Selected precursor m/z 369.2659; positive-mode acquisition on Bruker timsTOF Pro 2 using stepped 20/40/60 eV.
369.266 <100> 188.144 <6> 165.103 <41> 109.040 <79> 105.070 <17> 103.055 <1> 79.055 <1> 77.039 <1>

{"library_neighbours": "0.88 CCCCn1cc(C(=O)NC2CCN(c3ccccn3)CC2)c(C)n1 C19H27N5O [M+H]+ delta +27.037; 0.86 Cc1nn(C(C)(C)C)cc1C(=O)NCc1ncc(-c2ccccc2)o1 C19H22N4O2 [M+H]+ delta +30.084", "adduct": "[M+H]+", "formula": "C22H32N4O", "precursor_ion": "C22H33N4O+", "fragments": "165.103 C9H13N2O+, 109.040 C5H5N2O+, 105.070 C8H9+", "smiles": "n1(C(C)CC)ncc(C(=O)NC2CCN(Cc3cccc(C)c3)CC2)c1C"}
